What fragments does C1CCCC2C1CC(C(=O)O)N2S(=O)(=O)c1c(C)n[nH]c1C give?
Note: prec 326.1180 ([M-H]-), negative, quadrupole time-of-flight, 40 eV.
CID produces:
small (0-5%): [246.162,94.054]
medium (5-30%): [168.104,158.016]
large (30-100%): [159.024,95.062]
CCS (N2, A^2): 168.8
